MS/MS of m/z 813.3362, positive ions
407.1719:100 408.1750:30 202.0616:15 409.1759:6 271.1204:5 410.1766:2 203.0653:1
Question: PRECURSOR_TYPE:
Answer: [2M+H]+
Question: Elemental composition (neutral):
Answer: C22H22N4O4
Question: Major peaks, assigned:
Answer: 407.1719 C22H23N4O4+; 271.1204 C14H15N4O2+; 202.0616 C10H8N3O2+
Question: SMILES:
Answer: Cn1cc(-n2cc(C(=O)N3CCCC3c3cccc4c3OCCO4)ccc2=O)cn1
Question: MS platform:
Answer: Bruker timsTOF Pro 2
Question: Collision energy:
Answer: 40 eV
Question: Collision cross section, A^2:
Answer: 268.7
